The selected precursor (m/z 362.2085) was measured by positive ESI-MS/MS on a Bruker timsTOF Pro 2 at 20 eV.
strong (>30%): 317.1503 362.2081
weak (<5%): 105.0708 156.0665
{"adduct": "[M+H]+", "formula": "C19H27N3O4", "fragments": "317.1503 C17H21N2O4+; 105.0708 C8H9+", "neutral_losses": "C2H7N (dimethylamine or ethylamine) to 317.1503", "smiles": "Cc1ccc(CN2CC(C(=O)N(CCN(C)C)CC(=O)O)CC2=O)cc1", "name": "2-{N-[2-(dimethylamino)ethyl]-1-{1-[(4-methylphenyl)methyl]-5-oxopyrrolidin-3-yl}formamido}acetic acid"}
